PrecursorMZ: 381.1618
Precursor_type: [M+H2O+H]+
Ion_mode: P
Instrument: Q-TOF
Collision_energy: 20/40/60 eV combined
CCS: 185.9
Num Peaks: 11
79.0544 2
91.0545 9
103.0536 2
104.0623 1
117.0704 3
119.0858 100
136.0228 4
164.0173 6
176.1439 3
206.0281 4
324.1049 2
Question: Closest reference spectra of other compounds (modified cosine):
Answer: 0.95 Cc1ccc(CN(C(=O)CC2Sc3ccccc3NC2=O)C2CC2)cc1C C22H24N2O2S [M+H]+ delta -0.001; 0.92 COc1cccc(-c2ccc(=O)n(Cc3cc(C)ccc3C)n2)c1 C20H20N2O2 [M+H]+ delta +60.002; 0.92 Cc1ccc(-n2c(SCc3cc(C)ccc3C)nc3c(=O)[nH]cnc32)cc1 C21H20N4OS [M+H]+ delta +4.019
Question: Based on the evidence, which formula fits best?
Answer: C22H19FN2O2
Question: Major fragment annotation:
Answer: 119.0858 C9H11+, 117.0704 C9H9+, 91.0545 C7H7+
Question: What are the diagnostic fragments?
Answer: 91.0545 = benzyl/tropylium
Question: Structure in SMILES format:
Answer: O=C(NC1CC1c1cccc(F)c1)c1cccn(Cc2ccccc2)c1=O
